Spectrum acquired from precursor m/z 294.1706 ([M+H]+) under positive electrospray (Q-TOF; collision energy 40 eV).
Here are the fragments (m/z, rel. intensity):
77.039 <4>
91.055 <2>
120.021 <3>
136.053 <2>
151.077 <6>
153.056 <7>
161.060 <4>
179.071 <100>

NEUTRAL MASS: 293.1627
PRECURSOR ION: C16H24NO4+
FRAGMENTS: 179.071 C10H11O3+, 161.060 C10H9O2+, 153.056 C8H9O3+, 151.077 C9H11O2+, 77.039 C6H5+
FORMULA: C16H23NO4
SMILES: COc1cc(CNCC2(O)CCCC2)cc2c1OCCO2
